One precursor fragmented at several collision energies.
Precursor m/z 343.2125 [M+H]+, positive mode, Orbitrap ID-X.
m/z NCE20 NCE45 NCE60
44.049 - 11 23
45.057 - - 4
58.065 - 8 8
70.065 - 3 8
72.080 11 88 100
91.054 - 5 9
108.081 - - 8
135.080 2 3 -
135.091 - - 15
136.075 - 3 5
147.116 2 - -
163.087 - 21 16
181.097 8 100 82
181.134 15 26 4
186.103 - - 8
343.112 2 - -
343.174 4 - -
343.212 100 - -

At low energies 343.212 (C19H27N4O2+) dominates the spectrum; 72.080 (C4H10N+) does so at high energies.
1. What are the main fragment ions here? 181.134 C10H17N2O+, 181.097 C9H13N2O2+, 163.087 C9H11N2O+, 135.091 C8H11N2+, 72.080 C4H10N+, 44.049 C2H6N+
2. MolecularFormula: C19H26N4O2
3. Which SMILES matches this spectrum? CC(C)(C)OC(=O)N1CCCN(c2[nH]ncc2-c2ccccc2)CC1
